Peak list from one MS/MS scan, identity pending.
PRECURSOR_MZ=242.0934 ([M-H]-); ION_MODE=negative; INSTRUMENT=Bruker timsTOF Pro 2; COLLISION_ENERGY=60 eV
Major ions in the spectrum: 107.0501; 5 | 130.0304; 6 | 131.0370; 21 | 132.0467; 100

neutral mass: 243.1008
precursor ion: C13H12N3O2-
fragments: 132.0467 C8H6NO-; 131.0370 C8H5NO-; 130.0304 C8H4NO-; 107.0501 C7H7O-
formula: C13H13N3O2
rdbe: 9
groups: amide, phenol, benzene ring, pyrazole
smiles: Cn1cc(C(=O)N2Cc3ccc(O)cc3C2)cn1
name: 2-(1-methyl-1H-pyrazole-4-carbonyl)-2,3-dihydro-1H-isoindol-5-ol
